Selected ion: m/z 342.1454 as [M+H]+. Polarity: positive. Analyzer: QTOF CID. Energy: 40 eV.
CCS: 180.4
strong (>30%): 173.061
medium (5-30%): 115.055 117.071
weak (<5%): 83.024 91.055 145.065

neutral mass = 341.1376
precursor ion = C18H20N3O4+
fragments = 173.061 C11H9O2+, 117.071 C9H9+, 115.055 C9H7+
formula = C18H19N3O4
rdbe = 11
groups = amide, alcohol, benzene ring, pyrrolidine, furan
smiles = Cc1noc(C2CC(O)CN2C(=O)c2oc3c(C)cccc3c2C)n1
